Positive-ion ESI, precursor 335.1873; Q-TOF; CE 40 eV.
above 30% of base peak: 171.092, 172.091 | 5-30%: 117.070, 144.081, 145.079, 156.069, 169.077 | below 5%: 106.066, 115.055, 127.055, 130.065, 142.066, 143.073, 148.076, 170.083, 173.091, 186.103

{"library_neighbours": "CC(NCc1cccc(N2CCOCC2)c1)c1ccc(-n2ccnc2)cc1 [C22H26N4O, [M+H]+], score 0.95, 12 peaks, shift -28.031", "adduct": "[M+H]+", "formula": "C20H22N4O", "smiles": "CC(=O)Nc1cccc(CNC(C)c2ccc(-n3ccnc3)cc2)c1"}
